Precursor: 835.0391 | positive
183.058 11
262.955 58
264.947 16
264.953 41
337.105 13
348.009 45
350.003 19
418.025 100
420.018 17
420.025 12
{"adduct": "[2M+H]+", "neutral_mass": "417.0162", "formula": "C16H11ClF3N3O3S", "smiles": "O=C(c1sc2cc(C(F)(F)F)ccc2c1Cl)N1CCOCC1c1ncon1", "instrument": "Bruker timsTOF Pro 2", "collision_energy": "40 eV", "ccs": "254.6"}
